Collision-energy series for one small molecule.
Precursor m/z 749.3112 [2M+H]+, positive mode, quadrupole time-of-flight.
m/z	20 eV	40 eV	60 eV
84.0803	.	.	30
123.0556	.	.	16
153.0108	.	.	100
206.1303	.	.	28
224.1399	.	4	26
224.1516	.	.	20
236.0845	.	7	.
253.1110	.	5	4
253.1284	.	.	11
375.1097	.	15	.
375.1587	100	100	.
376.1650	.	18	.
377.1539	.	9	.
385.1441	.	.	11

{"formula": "C19H23ClN4O2", "smiles": "CCc1cc(C(=O)N2CC(NC(=O)c3c(C)cccc3Cl)CC2C)[nH]n1"}
